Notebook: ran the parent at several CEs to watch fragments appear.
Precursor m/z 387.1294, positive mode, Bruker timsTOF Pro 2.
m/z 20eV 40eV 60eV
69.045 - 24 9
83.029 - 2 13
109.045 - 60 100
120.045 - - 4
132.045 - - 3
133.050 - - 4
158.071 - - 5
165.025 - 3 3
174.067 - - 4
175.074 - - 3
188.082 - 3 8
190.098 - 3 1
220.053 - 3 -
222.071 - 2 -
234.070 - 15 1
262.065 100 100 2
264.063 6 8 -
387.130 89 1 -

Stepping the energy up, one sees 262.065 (C12H12N3O2S+) lose its lead to 109.045 (C7H6F+).
- Which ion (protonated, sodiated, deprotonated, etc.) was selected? [M+H]+
- Assign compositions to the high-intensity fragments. 262.065 C12H12N3O2S+; 109.045 C7H6F+
- Elemental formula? C19H19FN4O2S
- Annotated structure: n1nc(SCC(=O)NCc2ccc(F)cc2)n(-c2ccccc2OC)c1C
